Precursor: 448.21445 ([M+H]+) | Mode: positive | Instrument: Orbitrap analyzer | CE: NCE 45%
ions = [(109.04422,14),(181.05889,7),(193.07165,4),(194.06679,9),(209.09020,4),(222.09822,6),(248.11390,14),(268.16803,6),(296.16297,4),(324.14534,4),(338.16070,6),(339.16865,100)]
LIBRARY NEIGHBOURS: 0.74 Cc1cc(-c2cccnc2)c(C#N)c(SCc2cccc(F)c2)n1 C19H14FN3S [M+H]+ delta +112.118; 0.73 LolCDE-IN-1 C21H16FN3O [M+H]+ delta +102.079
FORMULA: C25H26FN5O2
GROUPS: benzene ring; piperidine; imidazole; pyrimidine; aryl fluoride
SMILES: Cn1c(=O)[nH]c(=O)c2c1nc(N1CCC(Cc3ccccc3)CC1)n2Cc1ccccc1F
